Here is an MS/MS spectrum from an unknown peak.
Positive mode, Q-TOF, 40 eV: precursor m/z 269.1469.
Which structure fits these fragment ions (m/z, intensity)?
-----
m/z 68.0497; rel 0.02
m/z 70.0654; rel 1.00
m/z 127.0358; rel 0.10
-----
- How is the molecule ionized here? [M+H]+
- Neutral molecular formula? C14H18F2N2O
- Which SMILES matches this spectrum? CC(CNC(=O)C1CCCN1)c1ccc(F)c(F)c1
